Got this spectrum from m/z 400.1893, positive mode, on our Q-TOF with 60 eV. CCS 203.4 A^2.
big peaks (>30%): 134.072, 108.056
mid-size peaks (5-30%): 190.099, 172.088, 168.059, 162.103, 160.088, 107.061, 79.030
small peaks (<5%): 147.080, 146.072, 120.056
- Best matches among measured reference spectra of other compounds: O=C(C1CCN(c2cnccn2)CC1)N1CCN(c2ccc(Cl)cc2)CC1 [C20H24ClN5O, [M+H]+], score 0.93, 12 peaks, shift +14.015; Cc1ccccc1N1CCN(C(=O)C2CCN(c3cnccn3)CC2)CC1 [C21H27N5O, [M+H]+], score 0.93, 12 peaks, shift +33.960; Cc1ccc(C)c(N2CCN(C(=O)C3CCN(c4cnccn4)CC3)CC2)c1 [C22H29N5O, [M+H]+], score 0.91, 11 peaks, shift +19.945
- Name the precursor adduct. [M+H]+
- Candidate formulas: C17H31ClFNO6 (-0.9 ppm), C21H26ClN5O (-1.4 ppm), C18H26F5NO3 (-3.2 ppm), C14H28F2N5O4P (-6.7 ppm); 88 CHNOPSFCl formulas within 10 ppm
- Deduce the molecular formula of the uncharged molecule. C21H26ClN5O
- Exercise: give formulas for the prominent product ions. 172.088 C10H10N3+, 168.059 C9H11ClN+, 162.103 C9H12N3+, 160.088 C9H10N3+, 134.072 C7H8N3+, 108.056 C5H6N3+, 107.061 C6H7N2+, 79.030 C4H3N2+
- How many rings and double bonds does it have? 11
- Please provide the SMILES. Cc1ccc(Cl)cc1N1CCN(C(=O)C2CCN(c3cnccn3)CC2)CC1
